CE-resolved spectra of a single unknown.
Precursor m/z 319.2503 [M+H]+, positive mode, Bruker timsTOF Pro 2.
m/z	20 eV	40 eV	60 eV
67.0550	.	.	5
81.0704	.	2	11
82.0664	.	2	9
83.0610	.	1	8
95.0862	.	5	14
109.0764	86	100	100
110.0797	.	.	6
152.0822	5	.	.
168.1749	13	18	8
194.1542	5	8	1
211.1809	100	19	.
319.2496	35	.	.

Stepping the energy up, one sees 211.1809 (C12H23N2O+) lose its lead to 109.0764 (C6H9N2+).
FORMULA: C18H30N4O
SMILES: CC(NC(=O)N1CCCC2(CCCCC2)CC1)c1ccn(C)n1
